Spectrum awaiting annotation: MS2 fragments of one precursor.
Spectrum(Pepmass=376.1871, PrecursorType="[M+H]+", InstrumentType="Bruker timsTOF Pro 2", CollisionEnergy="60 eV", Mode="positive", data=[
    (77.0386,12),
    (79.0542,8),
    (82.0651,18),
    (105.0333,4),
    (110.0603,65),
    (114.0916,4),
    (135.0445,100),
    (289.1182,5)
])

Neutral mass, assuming [M+H]+: 376.1871 - 1.0073 = 375.1798 Da.
Accurate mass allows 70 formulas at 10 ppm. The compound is C19H25N3O5 (+1.1 ppm, 9 rings plus double bonds).
Identify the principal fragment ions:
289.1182 C15H17N2O4+, loss of morpholine (C4H9NO)
135.0445 C8H7O2+, loss of C11H19N3O3
114.0916 C6H12NO+, loss of C13H14N2O4
110.0603 C6H8NO+, loss of C13H18N2O4
105.0333 C7H5O+, loss of C12H21N3O4
82.0651 C5H8N+, loss of C14H18N2O5
79.0542 C6H7+, loss of C13H19N3O5
77.0386 C6H5+, loss of C13H21N3O5; phenyl
Substructures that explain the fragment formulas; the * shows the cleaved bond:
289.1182 *CCN1CC(C(=O)NCc2cccc3c2OCO3)CC1=O
135.0445 *Cc1cccc2c1OCO2
114.0916 *CCN1CCOCC1
110.0603 *CCN1CC(*)CC1=O
Spectrum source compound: O=C(NCc1cccc2c1OCO2)C1CC(=O)N(CCN2CCOCC2)C1, C19H25N3O5.
